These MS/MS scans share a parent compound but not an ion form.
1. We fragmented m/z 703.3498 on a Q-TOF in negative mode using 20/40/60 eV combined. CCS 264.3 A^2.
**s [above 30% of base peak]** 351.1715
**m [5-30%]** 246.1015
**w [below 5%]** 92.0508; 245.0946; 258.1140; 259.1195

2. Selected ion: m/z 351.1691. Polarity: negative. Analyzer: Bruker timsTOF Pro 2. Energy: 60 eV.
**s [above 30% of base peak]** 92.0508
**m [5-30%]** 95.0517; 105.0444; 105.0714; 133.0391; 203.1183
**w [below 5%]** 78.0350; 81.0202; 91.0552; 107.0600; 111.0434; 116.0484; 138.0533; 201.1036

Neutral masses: 352.1785 from 703.3498 as [2M-H]-, 352.1764 from 351.1691 as [M-H]-.
Q: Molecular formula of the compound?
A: C21H24N2O3
Q: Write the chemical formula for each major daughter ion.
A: from the [M-H]- precursor, 203.1183 C12H15N2O-, 133.0391 C7H5N2O-, 105.0714 C8H9-, 105.0444 C6H5N2-, 92.0508 C6H6N-
Q: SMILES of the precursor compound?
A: C1(C(=O)N(Cc2ccccn2)Cc2ccccc2C)CCC(C(=O)O)C1
